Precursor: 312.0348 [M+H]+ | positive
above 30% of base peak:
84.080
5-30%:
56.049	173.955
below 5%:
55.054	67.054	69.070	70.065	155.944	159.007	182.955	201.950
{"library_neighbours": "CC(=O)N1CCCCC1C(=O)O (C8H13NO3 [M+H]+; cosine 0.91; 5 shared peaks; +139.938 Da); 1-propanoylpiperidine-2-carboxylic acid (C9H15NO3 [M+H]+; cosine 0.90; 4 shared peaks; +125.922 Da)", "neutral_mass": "311.0269", "formula": "C12H14BrN3O2", "groups": "amide, lactam, pyridine, aryl bromide", "smiles": "O=C(NC1CCCCNC1=O)c1ccc(Br)cn1", "instrument": "Orbitrap ID-X", "collision_energy": "NCE 60"}
